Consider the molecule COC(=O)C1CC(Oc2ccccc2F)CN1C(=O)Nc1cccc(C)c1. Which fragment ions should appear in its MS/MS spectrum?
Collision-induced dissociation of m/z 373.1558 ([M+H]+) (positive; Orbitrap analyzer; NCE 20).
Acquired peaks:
BIG PEAKS (30-100%): 180.082 [C10H11FNO+], 238.087 [C12H13FNO3+], 240.103 [C12H15FNO3+]
MID-SIZE PEAKS (5-30%): 76.039, 163.055 [C10H8FO+], 313.134 [C18H18FN2O2+], 373.155 [C20H22FN2O4+]
SMALL PEAKS (0-5%): 206.061 [C11H9FNO2+]
